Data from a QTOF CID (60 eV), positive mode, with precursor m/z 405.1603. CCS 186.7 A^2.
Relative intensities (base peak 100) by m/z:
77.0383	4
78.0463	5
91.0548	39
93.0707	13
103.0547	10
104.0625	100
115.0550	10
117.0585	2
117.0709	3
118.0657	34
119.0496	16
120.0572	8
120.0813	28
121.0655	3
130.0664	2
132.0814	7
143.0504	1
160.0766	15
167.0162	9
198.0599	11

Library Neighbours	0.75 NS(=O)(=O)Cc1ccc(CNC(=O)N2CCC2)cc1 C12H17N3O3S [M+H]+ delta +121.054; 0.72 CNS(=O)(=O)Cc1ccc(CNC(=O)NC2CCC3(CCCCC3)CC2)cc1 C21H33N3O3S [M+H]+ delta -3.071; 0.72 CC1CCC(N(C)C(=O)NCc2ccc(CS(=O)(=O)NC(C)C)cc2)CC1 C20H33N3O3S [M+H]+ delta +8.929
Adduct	[M+H]+
Candidate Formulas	C17H29N2O5PS (-1.1 ppm), C20H30Cl2O4 (+2.2 ppm), C19H24N4O4S (+3.0 ppm), C14H28ClF2N4O3P (-6.3 ppm), C16H30F2O5S2 (+6.8 ppm); 149 CHNOPSFCl formulas within 10 ppm
Formula	C19H24N4O4S
Name	2-[(benzylcarbamoyl)amino]-N-({4-[(methylsulfamoyl)methyl]phenyl}methyl)acetamide
Smiles	CNS(=O)(=O)Cc1ccc(CNC(=O)CNC(=O)NCc2ccccc2)cc1
